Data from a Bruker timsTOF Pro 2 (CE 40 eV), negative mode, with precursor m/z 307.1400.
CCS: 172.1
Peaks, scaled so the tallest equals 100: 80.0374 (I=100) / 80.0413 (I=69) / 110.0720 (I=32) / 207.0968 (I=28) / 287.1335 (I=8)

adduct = [M-H]-
candidate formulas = C13H24O8 (+0.5 ppm), C15H21FN4S (+0.6 ppm), C10H16N10O2 (+4.9 ppm), C17H22ClFN2 (+5.6 ppm); 27 CHNOPSFCl formulas within 10 ppm
formula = C15H21FN4S
fragments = 287.1335 C15H19N4S-, 207.0968 C11H15N2S-, 110.0720 C5H8N3-, 80.0374 C4H4N2-
smiles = CN(Cc1ncc[nH]1)CC1CC(F)CN1Cc1cccs1
